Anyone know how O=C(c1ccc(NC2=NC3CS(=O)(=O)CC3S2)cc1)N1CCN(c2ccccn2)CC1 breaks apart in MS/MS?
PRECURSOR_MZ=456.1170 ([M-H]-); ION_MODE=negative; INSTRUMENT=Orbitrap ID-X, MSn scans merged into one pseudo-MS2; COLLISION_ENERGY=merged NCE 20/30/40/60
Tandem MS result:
mass;I(rel);label
41.998;21;CNO-
57.975;77;CNS-
78.985;44;CH3O2S-
93.046;72;C5H5N2-
116.051;27;C8H6N-
117.058;55;C8H7N-
118.066;41;C8H8N-
119.062;39;C7H7N2-
160.077;34;C10H10NO-
162.104;98;C9H12N3-
187.088;45;C11H11N2O-
280.145;110;
281.141;22;C16H17N4O-
305.141;22;C18H17N4O-
307.156;1000;
456.116;101;C21H22N5O3S2-
